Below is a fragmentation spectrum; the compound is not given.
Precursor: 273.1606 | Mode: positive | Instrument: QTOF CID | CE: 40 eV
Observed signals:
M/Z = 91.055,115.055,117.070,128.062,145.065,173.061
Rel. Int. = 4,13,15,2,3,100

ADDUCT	[M+H]+
NEUTRAL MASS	272.1525
FORMULA	C16H20N2O2
RDBE	8
SMILES	Cc1c(C(=O)N2CCC(CN)C2)oc2c(C)cccc12
